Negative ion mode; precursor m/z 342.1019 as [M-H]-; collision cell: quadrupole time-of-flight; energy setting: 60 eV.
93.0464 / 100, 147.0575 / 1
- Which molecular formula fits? C18H18ClN3O2
- Can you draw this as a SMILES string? O=C(CCNC(=O)C1(c2ccc(Cl)cc2)CC1)Nc1ccncc1
